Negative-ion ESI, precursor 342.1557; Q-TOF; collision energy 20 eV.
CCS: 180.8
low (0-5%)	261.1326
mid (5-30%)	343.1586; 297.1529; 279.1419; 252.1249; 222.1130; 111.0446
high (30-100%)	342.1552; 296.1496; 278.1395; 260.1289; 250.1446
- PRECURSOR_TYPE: [M+HCOO]-
- Give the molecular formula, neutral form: C15H23NO5
- NEUTRAL_LOSSES: CH2O2 (formic acid from the adduct) to 296.1496
- Output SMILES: O=C(NC1CCCC2OCCC12)C1=CC(O)C(O)C(O)C1
